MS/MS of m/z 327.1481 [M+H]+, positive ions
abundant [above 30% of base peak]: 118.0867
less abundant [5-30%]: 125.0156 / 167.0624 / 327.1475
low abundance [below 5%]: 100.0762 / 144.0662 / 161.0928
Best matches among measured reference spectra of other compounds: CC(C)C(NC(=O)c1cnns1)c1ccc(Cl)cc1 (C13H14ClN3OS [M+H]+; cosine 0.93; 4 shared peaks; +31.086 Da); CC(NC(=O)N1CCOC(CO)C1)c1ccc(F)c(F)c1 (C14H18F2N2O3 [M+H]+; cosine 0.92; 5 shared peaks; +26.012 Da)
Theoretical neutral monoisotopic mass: 326.1397
Deduce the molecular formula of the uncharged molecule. C16H23ClN2O3
What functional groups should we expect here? alcohol; urea; benzene ring; morpholine; aryl chloride
Give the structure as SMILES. CC(C)C(NC(=O)N1CCOC(CO)C1)c1ccccc1Cl
What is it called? N-[1-(2-chlorophenyl)-2-methylpropyl]-2-(hydroxymethyl)morpholine-4-carboxamide
MS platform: Bruker timsTOF Pro 2
CE: 20 eV
CCS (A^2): 173.6
